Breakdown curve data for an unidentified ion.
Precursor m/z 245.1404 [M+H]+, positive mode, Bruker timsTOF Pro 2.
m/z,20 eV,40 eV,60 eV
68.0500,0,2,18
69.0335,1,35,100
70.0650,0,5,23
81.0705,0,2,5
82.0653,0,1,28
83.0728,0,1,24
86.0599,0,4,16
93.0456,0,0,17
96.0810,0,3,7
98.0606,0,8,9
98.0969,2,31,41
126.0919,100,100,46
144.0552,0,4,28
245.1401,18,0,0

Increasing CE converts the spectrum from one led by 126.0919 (C7H12NO+) to one led by 69.0335 (C4H5O+).
Annotate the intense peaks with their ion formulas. 144.0552 C8H6N3+; 126.0919 C7H12NO+; 98.0969 C6H12N+; 93.0456 C5H5N2+; 86.0599 C4H8NO+; 83.0728 C5H9N+; 82.0653 C5H8N+; 70.0650 C4H8N+. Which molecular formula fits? C13H16N4O. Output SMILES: CC(CN1CCCC1=O)Nc1ccc(C#N)nc1.
